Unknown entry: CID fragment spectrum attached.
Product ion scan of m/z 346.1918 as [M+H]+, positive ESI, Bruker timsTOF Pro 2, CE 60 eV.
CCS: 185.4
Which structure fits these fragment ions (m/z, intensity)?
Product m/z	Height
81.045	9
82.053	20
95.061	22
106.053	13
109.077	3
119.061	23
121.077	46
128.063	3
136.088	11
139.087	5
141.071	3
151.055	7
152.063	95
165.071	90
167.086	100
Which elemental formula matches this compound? C22H23N3O. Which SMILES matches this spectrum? O=C(CC(c1ccccc1)c1ccccc1)NC1CCc2nccn2C1.
